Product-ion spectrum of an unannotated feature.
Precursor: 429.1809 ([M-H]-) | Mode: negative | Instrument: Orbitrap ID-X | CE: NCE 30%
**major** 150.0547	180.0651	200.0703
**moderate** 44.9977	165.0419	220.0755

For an [M-H]- ion, the uncharged species has mass 429.1809 + 1.0073 = 430.1882 Da.
Entry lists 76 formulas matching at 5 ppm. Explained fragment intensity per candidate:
C20H27N6O3P -0.1 ppm, 100%
C19H23FN8O3 +1.1 ppm, 100%
C26H26N2O4 -2.5 ppm, 100%
Rather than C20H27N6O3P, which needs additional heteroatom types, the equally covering C26H26N2O4 is selected (-2.5 ppm, RDBE 15).
Can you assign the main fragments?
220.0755 C15H10NO-, loss of C11H15NO3
200.0703 C12H10NO2-, loss of C14H15NO2
180.0651 C9H10NO3-, loss of C17H15NO
165.0419 C8H7NO3-, loss of C18H18NO
150.0547 C8H8NO2-, loss of C18H17NO2
Matched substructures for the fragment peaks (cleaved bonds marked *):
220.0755 *Oc1ccc(C(*)c2c[nH]c3ccccc23)cc1
180.0651 *NC(=O)COc1ccc(OC)cc1
165.0419 *NC(=O)COc1ccc(O*)cc1
150.0547 *NC(=O)COc1ccc(*)cc1
Final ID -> COc1ccc(OCC(=O)NCC(c2ccc(OC)cc2)c2c[nH]c3ccccc23)cc1 | C26H26N2O4
